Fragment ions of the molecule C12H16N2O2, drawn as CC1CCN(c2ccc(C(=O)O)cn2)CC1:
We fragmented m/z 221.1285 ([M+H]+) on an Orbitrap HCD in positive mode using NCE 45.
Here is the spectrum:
MAJOR (>30%)	151.0502 [C7H7N2O2+]; 219.1129; 221.1285 [C12H17N2O2+]
MODERATE (5-30%)	55.0542 [C4H7+]; 139.0502 [C6H7N2O2+]; 177.0660 [C9H9N2O2+]; 191.0815 [C10H11N2O2+]
MINOR (<5%)	133.0397 [C7H5N2O+]; 165.0659 [C8H9N2O2+]; 175.1231 [C11H15N2+]
